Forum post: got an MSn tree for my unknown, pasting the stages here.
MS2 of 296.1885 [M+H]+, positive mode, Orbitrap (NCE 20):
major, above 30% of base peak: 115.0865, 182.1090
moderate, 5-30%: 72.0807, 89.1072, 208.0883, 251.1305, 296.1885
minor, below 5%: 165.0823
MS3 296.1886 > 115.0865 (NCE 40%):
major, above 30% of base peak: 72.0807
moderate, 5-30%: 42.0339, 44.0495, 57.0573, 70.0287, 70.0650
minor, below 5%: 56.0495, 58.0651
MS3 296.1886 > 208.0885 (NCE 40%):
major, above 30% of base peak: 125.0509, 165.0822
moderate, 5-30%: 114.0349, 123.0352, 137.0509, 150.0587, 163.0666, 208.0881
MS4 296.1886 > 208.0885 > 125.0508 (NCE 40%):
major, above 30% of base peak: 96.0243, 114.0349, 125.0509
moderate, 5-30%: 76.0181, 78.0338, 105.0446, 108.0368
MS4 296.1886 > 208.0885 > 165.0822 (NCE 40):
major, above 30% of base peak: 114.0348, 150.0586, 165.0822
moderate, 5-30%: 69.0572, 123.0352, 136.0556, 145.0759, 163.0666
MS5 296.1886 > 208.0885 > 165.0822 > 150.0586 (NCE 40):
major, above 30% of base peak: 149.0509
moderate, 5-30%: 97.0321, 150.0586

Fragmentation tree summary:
C14H23FN5O+ -(C9H12FN3)-> C5H11N2O+
C14H23FN5O+ -(C4H12N2)-> C10H11FN3O+ -(C4H5NO)-> C6H6FN2+
C14H23FN5O+ -(C4H12N2)-> C10H11FN3O+ -(CHNO)-> C9H10FN2+ -(CH3)-> C8H7FN2+
Question: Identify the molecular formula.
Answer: C14H22FN5O
Question: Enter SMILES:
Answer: CN(C)CCNC(=O)NC1CCN(c2ncccc2F)C1
